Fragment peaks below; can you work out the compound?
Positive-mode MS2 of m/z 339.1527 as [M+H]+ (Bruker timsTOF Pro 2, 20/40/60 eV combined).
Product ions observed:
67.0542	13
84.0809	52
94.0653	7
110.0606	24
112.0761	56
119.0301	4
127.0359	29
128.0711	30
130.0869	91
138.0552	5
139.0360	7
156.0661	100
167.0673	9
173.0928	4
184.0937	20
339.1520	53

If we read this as [M+H]+, the neutral should be 339.1527 - 1.0073 = 338.1454 Da.
Exam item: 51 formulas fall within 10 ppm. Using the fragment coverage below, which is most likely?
C14H21F3N2O4 +0.2 ppm, 95%
C17H20F2N2O3 +3.6 ppm, 99%
C14H24F2N2O3S -6.3 ppm, 95%
With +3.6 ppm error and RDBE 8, C17H20F2N2O3 fits the fragments better than the alternatives.
Proposed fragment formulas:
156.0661 C7H10NO3+, loss of C10H11F2N
130.0869 C6H12NO2+, loss of C11H9F2NO
128.0711 C6H10NO2+, loss of C11H11F2NO
127.0359 C7H5F2+, loss of C10H16N2O3
112.0761 C6H10NO+, loss of C11H11F2NO2
110.0606 C6H8NO+, loss of C11H13F2NO2
84.0809 C5H10N+, loss of C12H11F2NO3; tetrahydropyridinium (piperidine type)
Taken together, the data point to O=C(O)C1CCN(C(=O)NCC2(c3ccc(F)cc3F)CC2)CC1 (C17H20F2N2O3).
